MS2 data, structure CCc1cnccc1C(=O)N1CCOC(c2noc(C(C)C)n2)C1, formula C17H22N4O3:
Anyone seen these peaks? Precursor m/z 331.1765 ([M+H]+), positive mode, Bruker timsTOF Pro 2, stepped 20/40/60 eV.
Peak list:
s (>30%): m/z 106.065; 134.061; 331.177
m (5-30%): m/z 77.039; 78.034; 108.080; 219.113; 261.135
w (<5%): m/z 79.041; 79.054; 93.057; 116.050; 246.124; 262.127
CCS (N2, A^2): 183.8
